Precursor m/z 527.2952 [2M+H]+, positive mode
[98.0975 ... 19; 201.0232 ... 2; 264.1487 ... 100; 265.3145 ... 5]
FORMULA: C14H18FN3O
NAME: 3-(3-fluoropyridine-4-carbonyl)-9-methyl-3,9-diazabicyclo[4.2.1]nonane
SMILES: CN1C2CCC1CN(C(=O)c1ccncc1F)CC2
INSTRUMENT: Bruker timsTOF Pro 2
COLLISION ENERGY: 40 eV
CCS: 224.5
